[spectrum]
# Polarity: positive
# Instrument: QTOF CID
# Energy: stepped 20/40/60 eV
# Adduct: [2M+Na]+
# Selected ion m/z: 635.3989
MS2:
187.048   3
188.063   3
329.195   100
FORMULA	C16H26N4O2
GROUPS	amide; tertiary amine; piperazine; pyrimidine
SMILES	C1CN(CC(C)C)CCN1C(=O)Cc1c(C)nc(C)[nH]c1=O
